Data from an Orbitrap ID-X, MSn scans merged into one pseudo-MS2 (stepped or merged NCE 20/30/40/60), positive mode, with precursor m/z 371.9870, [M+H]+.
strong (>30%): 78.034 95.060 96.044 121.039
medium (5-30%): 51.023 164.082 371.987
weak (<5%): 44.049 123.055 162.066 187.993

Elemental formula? C13H10ClN3O4S2
Structure, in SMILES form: Clc1cc2c(s1)C(O)=C(C(=O)Nc1ccccn1)N(C)S2(=O)=O
Identify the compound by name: Lornoxicam
